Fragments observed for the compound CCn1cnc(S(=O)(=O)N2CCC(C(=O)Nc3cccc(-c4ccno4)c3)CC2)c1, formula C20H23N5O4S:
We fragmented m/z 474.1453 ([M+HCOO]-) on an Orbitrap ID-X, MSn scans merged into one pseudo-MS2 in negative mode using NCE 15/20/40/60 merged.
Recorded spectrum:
High [30-100%]	428.140 [C20H22N5O4S-] 174.034 [C5H8N3O2S-] 159.056 146.003 [C3H4N3O2S-]
Mid [5-30%]	253.098 159.023 [C5H7N2O2S-] 117.046 95.061 [C5H7N2-] 92.050 [C6H6N-] 77.965 [NO2S-] 65.998 [C3NO-] 63.962 [O2S-]
Low [0-5%]	185.035 158.048 91.043 [C6H5N-] 67.030 [C3H3N2-]
